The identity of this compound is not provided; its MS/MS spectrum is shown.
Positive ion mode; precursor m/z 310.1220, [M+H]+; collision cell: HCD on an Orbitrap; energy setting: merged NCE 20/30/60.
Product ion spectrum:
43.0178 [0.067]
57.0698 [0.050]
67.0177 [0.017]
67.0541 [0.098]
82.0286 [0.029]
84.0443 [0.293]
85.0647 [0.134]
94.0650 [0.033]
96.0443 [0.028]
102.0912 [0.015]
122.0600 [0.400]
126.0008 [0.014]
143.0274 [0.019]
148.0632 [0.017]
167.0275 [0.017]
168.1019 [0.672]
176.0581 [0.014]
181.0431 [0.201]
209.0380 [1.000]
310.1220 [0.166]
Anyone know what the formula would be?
C14H19N3O3S
Structure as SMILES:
Cc1cnc2n(c1=O)C(CC(=O)NCC1CCCO1)CS2
